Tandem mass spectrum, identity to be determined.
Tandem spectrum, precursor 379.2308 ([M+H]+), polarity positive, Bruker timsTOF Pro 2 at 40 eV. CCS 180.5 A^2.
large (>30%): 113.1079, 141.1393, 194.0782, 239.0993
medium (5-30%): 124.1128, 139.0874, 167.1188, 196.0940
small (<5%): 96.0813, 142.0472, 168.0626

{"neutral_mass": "378.2231", "precursor_ion": "C20H29F2N4O+", "fragments": "239.0993 C12H13F2N2O+, 196.0940 C11H12F2N+, 194.0782 C11H10F2N+, 167.1188 C9H15N2O+, 141.1393 C8H17N2+, 139.0874 C7H11N2O+, 124.1128 C8H14N+, 113.1079 C6H13N2+", "formula": "C20H28F2N4O", "rdbe": "8", "groups": "tertiary amine; aniline nitrogen; urea; benzene ring; pyrrolidine; aryl fluoride", "smiles": "O=C(NCC1CCN(c2ccc(F)c(F)c2)C1)N1CCC(N2CCCC2)C1"}
